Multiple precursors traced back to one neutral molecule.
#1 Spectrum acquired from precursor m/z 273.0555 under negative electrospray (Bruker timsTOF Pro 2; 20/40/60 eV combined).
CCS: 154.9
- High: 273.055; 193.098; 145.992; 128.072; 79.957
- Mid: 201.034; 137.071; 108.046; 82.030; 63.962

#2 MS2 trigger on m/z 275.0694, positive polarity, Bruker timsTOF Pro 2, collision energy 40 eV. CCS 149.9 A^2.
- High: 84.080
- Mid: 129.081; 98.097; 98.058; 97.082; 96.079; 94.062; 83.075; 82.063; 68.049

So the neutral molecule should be 274.0628 from 273.0555 as [M-H]-, 274.0621 from 275.0694 as [M+H]+.
FORMULA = C10H14N2O5S
FRAGMENTS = from the [M-H]- precursor, 201.034 C7H9N2O3S-; 145.992 C4H4NO3S-; 128.072 C6H10NO2-; 82.030 C4H4NO-; 79.957 O3S-
SMILES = CC(C(=O)O)N(C1CC1)S(=O)(=O)Cc1ccon1
